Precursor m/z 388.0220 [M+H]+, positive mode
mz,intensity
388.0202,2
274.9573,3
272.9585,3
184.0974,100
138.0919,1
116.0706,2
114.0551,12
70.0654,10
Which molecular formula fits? C15H18BrNO4S. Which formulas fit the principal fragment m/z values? 184.0974 C9H14NO3+, 114.0551 C5H8NO2+, 70.0654 C4H8N+. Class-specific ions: 70.0654 = pyrrolinium (proline/pyrrolidine immonium). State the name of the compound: (2R)-1-[4-(4-bromobenzenesulfinyl)butanoyl]pyrrolidine-2-carboxylic acid. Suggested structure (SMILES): O=C(O)C1CCCN1C(=O)CCCS(=O)c1ccc(Br)cc1. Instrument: Bruker timsTOF Pro 2. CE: stepped 20/40/60 eV. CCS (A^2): 178.4.
